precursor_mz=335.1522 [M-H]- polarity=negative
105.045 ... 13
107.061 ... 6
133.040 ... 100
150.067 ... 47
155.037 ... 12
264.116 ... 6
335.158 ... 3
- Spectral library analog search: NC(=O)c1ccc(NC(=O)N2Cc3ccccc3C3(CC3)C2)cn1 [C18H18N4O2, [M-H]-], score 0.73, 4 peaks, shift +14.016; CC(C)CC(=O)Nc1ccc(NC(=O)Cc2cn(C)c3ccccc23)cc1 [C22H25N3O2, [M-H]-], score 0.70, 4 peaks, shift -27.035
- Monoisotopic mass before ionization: 336.1586
- Formulas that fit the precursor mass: C14H23F3N4S (-0.2 ppm), C19H20N4O2 (+2.5 ppm), C15H28O6S (-3.5 ppm), C14H20F4N4O (+6.4 ppm), C9H24N10S2 (-9.5 ppm); 43 CHNOPSFCl formulas within 10 ppm
- State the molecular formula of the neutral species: C19H20N4O2
- Precursor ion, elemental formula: C19H19N4O2-
- Product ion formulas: 150.067 C7H8N3O-; 133.040 C7H5N2O-; 107.061 C6H7N2-; 105.045 C6H5N2-
- Which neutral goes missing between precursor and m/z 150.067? C12H11NO
- Structure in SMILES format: CCn1cc(CC(=O)Nc2ccc(NC(N)=O)cc2)c2ccccc21
- Instrument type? Bruker timsTOF Pro 2
- Which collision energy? 40 eV
- Collision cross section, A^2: 193.6
